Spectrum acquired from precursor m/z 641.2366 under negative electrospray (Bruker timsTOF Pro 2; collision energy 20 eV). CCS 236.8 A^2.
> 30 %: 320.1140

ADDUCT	[2M-H]-
NEUTRAL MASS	321.1212
FORMULA	C16H19NO6
FRAGMENTS	320.1140 C16H18NO6-
SMILES	O=C(O)CC1CN(C(=O)Cc2ccc3c(c2)OCCO3)CCO1
